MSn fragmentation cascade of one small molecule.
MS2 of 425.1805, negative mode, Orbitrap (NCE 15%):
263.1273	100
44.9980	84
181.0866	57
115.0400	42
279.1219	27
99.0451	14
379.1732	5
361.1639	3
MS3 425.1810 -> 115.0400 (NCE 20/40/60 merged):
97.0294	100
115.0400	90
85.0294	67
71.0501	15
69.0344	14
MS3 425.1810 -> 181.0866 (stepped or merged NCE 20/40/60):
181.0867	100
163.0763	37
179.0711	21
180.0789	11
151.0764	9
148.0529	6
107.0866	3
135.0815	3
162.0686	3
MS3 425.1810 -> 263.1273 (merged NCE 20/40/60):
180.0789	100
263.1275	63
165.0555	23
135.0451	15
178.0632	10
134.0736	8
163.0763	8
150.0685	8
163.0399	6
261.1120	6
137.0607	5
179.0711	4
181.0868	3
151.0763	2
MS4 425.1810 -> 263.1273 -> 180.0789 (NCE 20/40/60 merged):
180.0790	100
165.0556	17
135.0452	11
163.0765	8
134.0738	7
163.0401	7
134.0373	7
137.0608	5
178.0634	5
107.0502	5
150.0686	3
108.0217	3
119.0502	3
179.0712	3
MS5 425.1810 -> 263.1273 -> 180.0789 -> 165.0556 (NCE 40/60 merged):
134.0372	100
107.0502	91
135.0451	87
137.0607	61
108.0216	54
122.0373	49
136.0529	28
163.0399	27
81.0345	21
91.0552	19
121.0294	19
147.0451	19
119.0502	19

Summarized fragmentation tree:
C21H29O9- -(C16H22O6)-> C5H7O3-
C21H29O9- -(C11H16O6)-> C10H13O3-
C21H29O9- -(C6H10O5)-> C15H19O4- -(C5H7O)-> C10H12O3- -(CH3)-> C9H9O3-
ADDUCT	[M+HCOO]-
FORMULA	C20H28O7
CLASS	Lipids and lipid-like molecules > Prenol lipids > Monoterpenoids
NP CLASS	Terpenoids; Sesquiterpenoids
SMILES	CC=C(C)C(=O)OC1C=C(CO)C(=O)C(OC(=O)C(C)=CCO)C1C(C)C
REPORTED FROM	Sphaeranthus confertifolius
